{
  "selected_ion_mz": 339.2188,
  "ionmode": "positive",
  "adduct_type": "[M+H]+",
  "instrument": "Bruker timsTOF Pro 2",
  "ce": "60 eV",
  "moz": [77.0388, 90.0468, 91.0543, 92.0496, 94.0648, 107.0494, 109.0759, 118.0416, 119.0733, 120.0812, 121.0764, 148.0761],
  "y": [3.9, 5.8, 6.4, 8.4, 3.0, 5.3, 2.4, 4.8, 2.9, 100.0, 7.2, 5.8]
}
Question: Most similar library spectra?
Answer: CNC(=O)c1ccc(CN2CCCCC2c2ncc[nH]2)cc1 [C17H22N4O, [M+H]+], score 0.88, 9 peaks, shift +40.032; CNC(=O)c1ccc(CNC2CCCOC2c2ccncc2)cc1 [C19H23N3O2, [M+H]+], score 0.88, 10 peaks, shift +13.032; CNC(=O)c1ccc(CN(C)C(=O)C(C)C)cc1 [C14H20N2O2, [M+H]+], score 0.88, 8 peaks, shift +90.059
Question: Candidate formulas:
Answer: C20H26N4O (+2.5 ppm), C10H27FN10S (-2.9 ppm), C20H34S2 (+3.9 ppm), C14H28F2N4O3 (-4.2 ppm), C17H36ClO2P (-7.8 ppm); 24 CHNOPSFCl formulas within 10 ppm
Question: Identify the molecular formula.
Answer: C20H26N4O
Question: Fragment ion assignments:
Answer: 121.0764 C7H9N2+; 120.0812 C8H10N+; 92.0496 C6H6N+
Question: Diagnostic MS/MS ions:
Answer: 91.0543 = benzyl/tropylium; 77.0388 = phenyl
Question: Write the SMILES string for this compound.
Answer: CNC(=O)c1ccc(CN2CCC(CNc3cccc(C)n3)C2)cc1
Question: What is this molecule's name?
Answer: N-methyl-4-[(3-{[(6-methylpyridin-2-yl)amino]methyl}pyrrolidin-1-yl)methyl]benzamide
